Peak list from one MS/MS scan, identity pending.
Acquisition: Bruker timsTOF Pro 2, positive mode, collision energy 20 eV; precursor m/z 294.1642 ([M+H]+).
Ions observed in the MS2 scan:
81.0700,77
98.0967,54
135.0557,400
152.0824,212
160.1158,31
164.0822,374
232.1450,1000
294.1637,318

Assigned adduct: [M+H]+. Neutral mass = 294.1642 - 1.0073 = 293.1569 Da.
10 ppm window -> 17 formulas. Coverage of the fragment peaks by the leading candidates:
C15H23N3OS +2.5 ppm, 100%
C13H28NO2PS -3.1 ppm, 100%
C8H20FN9S +7.8 ppm, 100%
Coverage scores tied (C15H23N3OS, C8H20FN9S); formula set to C15H23N3OS (+2.5 ppm, RDBE 6).
The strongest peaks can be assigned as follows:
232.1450 C13H18N3O+, loss of C2H6S
164.0822 C8H10N3O+, loss of C7H14S
160.1158 C8H18NS+, loss of C7H6N2O
152.0824 C7H10N3O+, loss of C8H14S
135.0557 C7H7N2O+, loss of C8H17NS
98.0967 C6H12N+, loss of C9H12N2OS
81.0700 C6H9+, loss of C9H15N3OS
Product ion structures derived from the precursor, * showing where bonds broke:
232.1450 *C1CCCCN(C(=O)c2n[nH]c3c2CCC3)C1
160.1158 *N1CCCCC(SCC)C1
152.0824 *N(*)C(=O)c1n[nH]c2c1CCC2
135.0557 *C(=O)c1n[nH]c2c1CCC2
The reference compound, C1CCC(SCC)CN(C(=O)c2n[nH]c3c2CCC3)C1, has the formula C15H23N3OS.
